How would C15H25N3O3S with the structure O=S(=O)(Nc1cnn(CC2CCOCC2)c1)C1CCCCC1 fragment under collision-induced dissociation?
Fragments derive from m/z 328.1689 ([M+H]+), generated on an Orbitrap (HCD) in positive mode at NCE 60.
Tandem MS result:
43.018 = 155
55.054 = 275
57.033 = 197
67.054 = 114
69.069 = 606
79.054 = 166
81.069 = 426
83.085 = 58
84.055 = 242
96.055 = 224
97.064 = 358
98.096 = 27
99.080 = 1000
126.091 = 48
182.128 = 141
